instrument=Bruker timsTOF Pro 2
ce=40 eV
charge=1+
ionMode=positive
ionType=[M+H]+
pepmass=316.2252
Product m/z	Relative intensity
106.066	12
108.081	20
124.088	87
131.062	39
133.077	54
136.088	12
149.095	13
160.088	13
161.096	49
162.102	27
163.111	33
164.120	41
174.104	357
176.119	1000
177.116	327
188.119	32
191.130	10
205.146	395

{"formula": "C16H25N7", "smiles": "CCn1c(C)nnc1CN1CCCC1c1ccc(N(C)C)nn1"}
